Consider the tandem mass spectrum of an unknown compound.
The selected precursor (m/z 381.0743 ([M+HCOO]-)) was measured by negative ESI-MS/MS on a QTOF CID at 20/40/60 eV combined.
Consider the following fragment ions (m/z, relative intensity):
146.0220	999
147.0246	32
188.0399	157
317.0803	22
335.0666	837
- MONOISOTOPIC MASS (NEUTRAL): 336.0755
- What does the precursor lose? CH2O2 (formic acid from the adduct) to 335.0666
- Give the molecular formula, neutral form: C13H15F3N2O3S
- How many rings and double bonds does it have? 6
- Structural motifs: amide, pyridine, trifluoromethyl
- Any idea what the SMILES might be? CC1CN(C(=O)c2ccncc2C(F)(F)F)CCS(=O)(=O)C1
